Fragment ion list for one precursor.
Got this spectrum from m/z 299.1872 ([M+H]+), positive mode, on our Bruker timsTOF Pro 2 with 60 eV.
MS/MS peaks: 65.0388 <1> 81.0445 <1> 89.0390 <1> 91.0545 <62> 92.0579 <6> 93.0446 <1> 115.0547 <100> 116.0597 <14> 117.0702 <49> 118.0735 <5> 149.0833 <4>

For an [M+H]+ ion, the uncharged species has mass 299.1872 - 1.0073 = 298.1799 Da.
A 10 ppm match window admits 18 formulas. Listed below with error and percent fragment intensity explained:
C17H22N4O +1.9 ppm, 90%
C14H23FN4O2 -1.9 ppm, 59%
C10H19FN10 +7.1 ppm, 90%
No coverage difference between C17H22N4O and C10H19FN10 was observed; formula = C17H22N4O (+1.9 ppm, RDBE 9).
Consistent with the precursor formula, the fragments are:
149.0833 C7H9N4+, loss of C10H14O
117.0702 C9H9+, loss of C8H14N4O
115.0547 C9H7+, loss of C8H16N4O
91.0545 C7H7+, loss of C10H16N4O; benzyl/tropylium
The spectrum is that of 5-[(2S,4R)-4-methoxy-1-(3-phenylprop-2-en-1-yl)pyrrolidin-2-yl]-3-methyl-1H-1,2,4-triazole, C17H22N4O, SMILES COC1CC(c2nc(C)n[nH]2)N(CC=Cc2ccccc2)C1.
Chiral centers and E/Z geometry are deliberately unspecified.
